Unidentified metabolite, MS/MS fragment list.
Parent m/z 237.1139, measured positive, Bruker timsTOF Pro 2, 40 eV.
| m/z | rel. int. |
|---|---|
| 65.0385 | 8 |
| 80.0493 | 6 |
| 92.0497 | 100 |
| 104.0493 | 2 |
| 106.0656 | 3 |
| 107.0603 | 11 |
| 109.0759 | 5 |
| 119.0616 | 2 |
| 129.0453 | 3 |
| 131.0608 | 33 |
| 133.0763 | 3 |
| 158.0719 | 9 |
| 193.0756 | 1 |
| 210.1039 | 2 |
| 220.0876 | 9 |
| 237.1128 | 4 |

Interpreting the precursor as [M+H]+ gives M = 237.1139 - 1.0073, i.e. 236.1066 Da.
Considering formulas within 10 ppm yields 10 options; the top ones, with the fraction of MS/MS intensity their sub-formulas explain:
C14H12N4 +1.8 ppm, 99%
C11H13FN4O -3.0 ppm, 99%
C6H16N6O2S +4.6 ppm, 19%
C13H17ClN2 -5.9 ppm, 88%
Tied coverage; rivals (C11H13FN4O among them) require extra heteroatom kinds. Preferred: C14H12N4, +1.8 ppm, RDBE 11.
Can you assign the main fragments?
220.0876 C14H10N3+, loss of ammonia (H3N)
158.0719 C9H8N3+, loss of C5H5N
131.0608 C8H7N2+, loss of C6H6N2
107.0603 C6H7N2+, loss of C8H6N2
92.0497 C6H6N+, loss of C8H7N3
Substructure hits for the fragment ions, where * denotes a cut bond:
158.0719 *CNc1ncnc2ccccc12
131.0608 *c1ncnc2ccccc12
107.0603 *NCc1ccccn1
92.0497 *Cc1ccccn1
What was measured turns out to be c1ccc(CNc2ncnc3ccccc23)nc1, i.e. C14H12N4.
